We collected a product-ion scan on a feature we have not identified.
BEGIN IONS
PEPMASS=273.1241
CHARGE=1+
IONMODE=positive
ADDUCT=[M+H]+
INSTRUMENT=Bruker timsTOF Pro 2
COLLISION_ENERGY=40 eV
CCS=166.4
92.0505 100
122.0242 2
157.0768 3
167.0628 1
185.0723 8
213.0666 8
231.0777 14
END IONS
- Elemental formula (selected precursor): C15H17N2O3+
- Fragmentation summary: 231.0777 C12H11N2O3+; 213.0666 C12H9N2O2+; 185.0723 C11H9N2O+; 92.0505 C6H6N+
- What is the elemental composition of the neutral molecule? C15H16N2O3
- Resolved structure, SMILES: CC(C)OC(=O)c1ccn(Cc2ccccn2)c(=O)c1
